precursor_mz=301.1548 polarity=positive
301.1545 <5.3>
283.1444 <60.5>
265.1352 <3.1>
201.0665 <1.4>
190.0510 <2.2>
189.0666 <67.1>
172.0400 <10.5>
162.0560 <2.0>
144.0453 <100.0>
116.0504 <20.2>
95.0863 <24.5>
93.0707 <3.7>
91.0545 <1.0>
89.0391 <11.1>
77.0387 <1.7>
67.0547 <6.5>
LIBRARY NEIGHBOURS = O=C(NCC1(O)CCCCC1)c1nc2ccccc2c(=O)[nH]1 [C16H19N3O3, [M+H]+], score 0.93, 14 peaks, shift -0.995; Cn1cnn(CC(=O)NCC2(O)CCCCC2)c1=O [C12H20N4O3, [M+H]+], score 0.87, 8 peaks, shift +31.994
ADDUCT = [M+H]+
CANDIDATE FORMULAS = C17H20N2O3 (+0.4 ppm), C10H20N8OS (-1.8 ppm), C12H20F4N2O2 (+4.8 ppm); 32 CHNOPSFCl formulas within 10 ppm
FORMULA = C17H20N2O3
NEUTRAL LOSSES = H2O (water) to 283.1444
GROUPS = amide, alcohol, benzene ring, pyridine
SMILES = O=C(NCC1(O)CCCCC1)c1cc(=O)c2ccccc2[nH]1
NAME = N-[(1-hydroxycyclohexyl)methyl]-4-oxo-1,4-dihydroquinoline-2-carboxamide
INSTRUMENT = Bruker timsTOF Pro 2
COLLISION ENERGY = stepped 20/40/60 eV
CCS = 176.5
